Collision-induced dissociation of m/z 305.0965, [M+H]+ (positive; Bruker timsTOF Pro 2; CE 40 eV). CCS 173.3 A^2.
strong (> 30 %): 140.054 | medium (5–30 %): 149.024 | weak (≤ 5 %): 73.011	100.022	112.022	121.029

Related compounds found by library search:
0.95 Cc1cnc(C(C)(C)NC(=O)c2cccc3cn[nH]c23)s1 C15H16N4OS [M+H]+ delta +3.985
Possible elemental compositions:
C11H19ClF2O5 (+1.0 ppm), C15H16N2O3S (+3.5 ppm), C9H16ClF3N4O2 (-7.1 ppm), C8H19ClFN4O3P (+8.2 ppm), C14H15F3O4 (-9.9 ppm); 62 CHNOPSFCl formulas within 10 ppm
What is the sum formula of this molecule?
C15H16N2O3S
Q: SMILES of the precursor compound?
Cc1csc(C(C)CNC(=O)c2ccc(C(=O)O)cc2)n1
